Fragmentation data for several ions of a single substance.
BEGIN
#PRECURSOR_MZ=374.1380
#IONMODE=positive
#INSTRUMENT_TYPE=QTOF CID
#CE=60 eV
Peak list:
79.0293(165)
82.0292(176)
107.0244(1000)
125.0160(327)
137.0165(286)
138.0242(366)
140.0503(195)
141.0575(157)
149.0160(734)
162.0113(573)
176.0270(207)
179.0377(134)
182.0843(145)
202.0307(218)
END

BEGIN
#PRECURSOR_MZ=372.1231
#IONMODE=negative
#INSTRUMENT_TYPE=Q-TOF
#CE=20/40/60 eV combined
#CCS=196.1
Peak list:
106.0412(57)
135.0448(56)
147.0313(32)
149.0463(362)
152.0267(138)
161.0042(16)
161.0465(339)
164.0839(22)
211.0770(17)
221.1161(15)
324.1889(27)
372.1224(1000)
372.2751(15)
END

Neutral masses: 373.1307 from 374.1380 as [M+H]+; 373.1304 from 372.1231 as [M-H]-.
Elemental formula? C18H20ClN5O2
Product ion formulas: from the [M+H]+ precursor, 162.0113 C9H5ClN+; 149.0160 C9H6Cl+; 138.0242 C8H7Cl+; 137.0165 C8H6Cl+; 125.0160 C7H6Cl+
Translate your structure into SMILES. Cc1noc2ncnc(NCC(c3cccc(Cl)c3)N3CCOCC3)c12
